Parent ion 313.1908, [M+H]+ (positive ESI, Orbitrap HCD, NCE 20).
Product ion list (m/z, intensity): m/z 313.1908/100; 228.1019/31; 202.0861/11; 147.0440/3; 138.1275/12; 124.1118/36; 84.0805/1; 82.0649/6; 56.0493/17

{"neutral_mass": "312.1838", "fragments": "228.1019 C14H14NO2+; 202.0861 C12H12NO2+; 138.1275 C9H16N+; 124.1118 C8H14N+; 56.0493 C3H6N+", "neutral_losses": "C5H11N (piperidine) to 228.1019", "formula": "C19H24N2O2", "groups": "tertiary amine, aniline nitrogen, benzene ring, piperidine", "smiles": "c1c(N2CCC(N3CCCCC3)CC2)c2ccccc2oc1=O"}
